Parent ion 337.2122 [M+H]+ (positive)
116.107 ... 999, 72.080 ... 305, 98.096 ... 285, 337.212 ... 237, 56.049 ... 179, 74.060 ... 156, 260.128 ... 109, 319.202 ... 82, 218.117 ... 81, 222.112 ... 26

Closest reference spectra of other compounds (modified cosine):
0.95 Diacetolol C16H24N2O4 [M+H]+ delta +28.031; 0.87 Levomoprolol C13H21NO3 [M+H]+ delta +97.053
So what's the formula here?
C18H28N2O4
Fragment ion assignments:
319.202 C18H27N2O3+, 260.128 C15H18NO3+, 218.117 C13H16NO2+, 116.107 C6H14NO+, 98.096 C6H12N+, 74.060 C3H8NO+, 72.080 C4H10N+, 56.049 C3H6N+
Precursor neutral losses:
H2O (water) to 319.202
Classification:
Organic oxygen compounds > Organooxygen compounds > Carbonyl compounds
Chemical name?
acebutolol
SMILES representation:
CCCC(=O)Nc1ccc(OCC(O)CNC(C)C)c(C(C)=O)c1
Which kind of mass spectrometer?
Orbitrap ID-X
Which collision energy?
30% (normalized)
